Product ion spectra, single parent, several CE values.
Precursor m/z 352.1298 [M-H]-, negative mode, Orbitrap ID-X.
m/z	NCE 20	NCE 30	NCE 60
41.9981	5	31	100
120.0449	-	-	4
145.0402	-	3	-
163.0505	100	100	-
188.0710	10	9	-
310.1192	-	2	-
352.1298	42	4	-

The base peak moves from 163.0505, C8H7N2O2-, at the lowest energy to 41.9981, CNO-, at the highest.
1. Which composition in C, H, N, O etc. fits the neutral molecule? C19H19N3O4
2. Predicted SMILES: COc1cccc(N2CC(NC(=O)c3cccc(C(N)=O)c3)CC2=O)c1
